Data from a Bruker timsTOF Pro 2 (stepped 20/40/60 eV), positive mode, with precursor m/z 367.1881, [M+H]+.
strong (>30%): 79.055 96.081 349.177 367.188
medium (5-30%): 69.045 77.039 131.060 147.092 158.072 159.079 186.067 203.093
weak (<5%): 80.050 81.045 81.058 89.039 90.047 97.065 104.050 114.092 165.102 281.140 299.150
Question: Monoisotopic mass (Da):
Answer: 366.1804
Question: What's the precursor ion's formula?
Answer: C19H23N6O2+
Question: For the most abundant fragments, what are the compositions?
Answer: 349.177 C19H21N6O+, 131.060 C8H7N2+, 96.081 C6H10N+, 79.055 C6H7+, 77.039 C6H5+
Question: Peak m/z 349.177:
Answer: C19H21N6O+
Question: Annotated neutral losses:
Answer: H2O (water) to 349.177
Question: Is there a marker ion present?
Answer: 77.039 = phenyl
Question: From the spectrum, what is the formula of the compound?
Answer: C19H22N6O2
Question: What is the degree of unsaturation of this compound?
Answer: 12
Question: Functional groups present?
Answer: amide; alcohol; benzene ring; pyrazole
Question: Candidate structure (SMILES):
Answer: C1(NC(=O)Cc2ccc(-n3cnnc3)cc2)CC(Cn2cccn2)CC1O
